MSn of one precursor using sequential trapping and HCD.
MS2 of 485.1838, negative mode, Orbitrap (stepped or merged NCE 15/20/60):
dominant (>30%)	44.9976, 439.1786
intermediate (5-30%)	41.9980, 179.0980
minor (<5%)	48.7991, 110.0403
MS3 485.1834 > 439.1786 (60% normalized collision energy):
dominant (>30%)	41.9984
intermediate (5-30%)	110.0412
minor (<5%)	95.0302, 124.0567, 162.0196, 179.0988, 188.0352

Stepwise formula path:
C24H26FN4O6- -(CH2O2)-> C23H24FN4O4-
{"adduct": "[M+HCOO]-", "formula": "C23H25FN4O4", "smiles": "c12cc(N3CC(NC(=O)N4CCN(c5ccc(F)cc5)CC4)CC3=O)ccc1OCCO2"}
